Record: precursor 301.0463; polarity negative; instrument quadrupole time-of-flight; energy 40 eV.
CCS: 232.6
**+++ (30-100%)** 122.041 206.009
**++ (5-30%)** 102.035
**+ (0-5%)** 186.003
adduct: [M-H]-
formula: C12H12F2N2O3S
groups: sulfonamide; benzene ring
smiles: c1(C(F)F)ccc(S(=O)(=O)NCCc2cnoc2)cc1
